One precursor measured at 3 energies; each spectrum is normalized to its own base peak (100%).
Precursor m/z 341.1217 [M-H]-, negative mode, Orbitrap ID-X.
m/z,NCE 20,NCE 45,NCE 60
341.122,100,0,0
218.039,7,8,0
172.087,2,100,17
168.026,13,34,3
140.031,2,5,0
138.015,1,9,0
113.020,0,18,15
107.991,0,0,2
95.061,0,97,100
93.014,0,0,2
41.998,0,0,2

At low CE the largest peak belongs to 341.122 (C18H15F2N4O-); by high CE, 95.061 (C5H7N2-) is largest.
1. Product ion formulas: 172.087 C10H10N3-, 113.020 C6H3F2-, 95.061 C5H7N2-
2. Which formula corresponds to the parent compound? C18H16F2N4O
3. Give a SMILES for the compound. Cc1cc(C)n(-c2ccc(C(=O)NCc3cc(F)cc(F)c3)cn2)n1
4. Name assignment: N-[(3,5-DIFLUOROPHENYL)METHYL]-6-(3,5-DIMETHYL-1H-PYRAZOL-1-YL)PYRIDINE-3-CARBOXAMIDE
